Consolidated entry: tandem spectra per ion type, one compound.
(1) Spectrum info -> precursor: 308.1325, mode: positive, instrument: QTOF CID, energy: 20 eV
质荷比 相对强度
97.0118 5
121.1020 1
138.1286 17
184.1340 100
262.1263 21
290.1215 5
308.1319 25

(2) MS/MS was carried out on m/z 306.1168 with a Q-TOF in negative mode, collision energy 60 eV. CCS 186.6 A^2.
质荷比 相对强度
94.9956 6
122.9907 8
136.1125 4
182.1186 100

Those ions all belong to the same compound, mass 307.1252 from 308.1325 as [M+H]+, 307.1241 from 306.1168 as [M-H]-.
{"formula": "C16H21NO3S", "fragments": "from the [M+H]+ precursor, 290.1215 C16H20NO2S+; 262.1263 C15H20NOS+; 184.1340 C10H18NO2+; 138.1286 C9H16N+; 97.0118 C5H5S+", "smiles": "O=C(O)C1CCC2CCCCC2N1C(=O)Cc1ccsc1"}
